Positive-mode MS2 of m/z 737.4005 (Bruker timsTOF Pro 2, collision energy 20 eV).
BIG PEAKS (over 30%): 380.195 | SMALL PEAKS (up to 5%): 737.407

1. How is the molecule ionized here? [2M+Na]+
2. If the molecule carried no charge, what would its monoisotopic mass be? 357.2052
3. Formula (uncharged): C20H27N3O3
4. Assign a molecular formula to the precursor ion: C40H54N6NaO6+
